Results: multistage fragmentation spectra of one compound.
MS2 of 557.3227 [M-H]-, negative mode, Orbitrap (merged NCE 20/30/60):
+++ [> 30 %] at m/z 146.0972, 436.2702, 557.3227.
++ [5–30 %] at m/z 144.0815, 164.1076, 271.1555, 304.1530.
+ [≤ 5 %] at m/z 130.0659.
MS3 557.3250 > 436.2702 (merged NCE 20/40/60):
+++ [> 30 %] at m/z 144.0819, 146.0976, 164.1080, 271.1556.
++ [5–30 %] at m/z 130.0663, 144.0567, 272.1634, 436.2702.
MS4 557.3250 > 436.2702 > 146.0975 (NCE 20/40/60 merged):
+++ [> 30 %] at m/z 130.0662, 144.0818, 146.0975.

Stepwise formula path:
C32H41N6O3- -(C7H7NO)-> C25H34N5O2- -(C15H22N4O2)-> C10H12N-
1. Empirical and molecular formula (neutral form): C32H42N6O3
2. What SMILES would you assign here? C(CO)Cc1ccc(C)cc1NCc1ccc2nc(NCCCN3CCOCC3)n(Cc3nc(C)ccc3O)c2c1
